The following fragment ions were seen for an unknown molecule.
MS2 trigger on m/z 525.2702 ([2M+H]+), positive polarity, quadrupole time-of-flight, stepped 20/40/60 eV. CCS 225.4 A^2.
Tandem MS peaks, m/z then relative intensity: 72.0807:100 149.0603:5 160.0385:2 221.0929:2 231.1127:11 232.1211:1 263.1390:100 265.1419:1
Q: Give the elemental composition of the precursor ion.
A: C28H37N4O6+
Q: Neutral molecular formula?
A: C14H18N2O3
Q: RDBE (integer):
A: 7
Q: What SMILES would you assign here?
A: COC(=O)c1cccc(CNC(=O)NC2CC2C)c1
